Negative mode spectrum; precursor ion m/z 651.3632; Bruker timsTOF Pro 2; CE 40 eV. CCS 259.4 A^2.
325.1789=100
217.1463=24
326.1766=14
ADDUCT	[2M-H]-
FORMULA	C17H22N6O
FRAGMENTS	325.1789 C17H21N6O-, 217.1463 C12H17N4-
RDBE	10
SMILES	O=C(Cn1ccnc1)N1CC(c2nc(C3CC3)n[nH]2)C(C2CC2)C1
